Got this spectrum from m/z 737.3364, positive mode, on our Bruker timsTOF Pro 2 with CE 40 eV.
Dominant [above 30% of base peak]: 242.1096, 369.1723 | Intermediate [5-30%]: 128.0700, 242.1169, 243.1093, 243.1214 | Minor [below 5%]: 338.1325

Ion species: [2M+H]+. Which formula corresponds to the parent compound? C20H21FN4O2. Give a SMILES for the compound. CNC(=O)CCCC(=O)Nc1ccc2[nH]c(Cc3ccc(F)cc3)nc2c1.
